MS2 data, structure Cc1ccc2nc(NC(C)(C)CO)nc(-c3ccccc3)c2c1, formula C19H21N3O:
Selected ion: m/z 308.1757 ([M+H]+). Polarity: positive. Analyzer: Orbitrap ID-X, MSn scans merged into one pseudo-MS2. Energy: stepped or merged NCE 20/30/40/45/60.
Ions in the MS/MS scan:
# mass,I,Ion
51.023,4,C4H3+
53.039,4,C4H5+
77.038,13,C6H5+
79.054,3,C6H7+
89.038,3,
95.049,31,
104.049,2,
105.045,8,
105.070,14,
131.060,6,
133.076,3,
158.071,9,C9H8N3+
219.092,24,C15H11N2+
236.118,100,C15H14N3+
237.102,5,
249.139,14,
308.176,22,C19H22N3O+
